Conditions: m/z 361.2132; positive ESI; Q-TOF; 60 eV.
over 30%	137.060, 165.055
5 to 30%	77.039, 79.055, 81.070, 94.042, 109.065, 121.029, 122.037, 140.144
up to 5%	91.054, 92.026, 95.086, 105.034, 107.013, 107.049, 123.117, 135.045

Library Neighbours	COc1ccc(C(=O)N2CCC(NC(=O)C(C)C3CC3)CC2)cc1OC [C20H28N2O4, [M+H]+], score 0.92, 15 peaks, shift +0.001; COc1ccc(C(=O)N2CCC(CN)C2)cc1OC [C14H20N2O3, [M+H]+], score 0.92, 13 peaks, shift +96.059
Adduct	[M+H]+
Neutral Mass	360.2049
Candidate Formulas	C20H34ClFS (+1.5 ppm), C11H30FN6O4P (+2.5 ppm), C20H28N2O4 (+2.8 ppm), C21H29FN2S (+6.6 ppm); 39 CHNOPSFCl formulas within 10 ppm
Formula	C20H28N2O4
Precursor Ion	C20H29N2O4+
Diagnostic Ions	77.039 = phenyl
Smiles	COc1ccc(C(=O)NCC(=O)N2CCCC2C2CCCC2)cc1OC
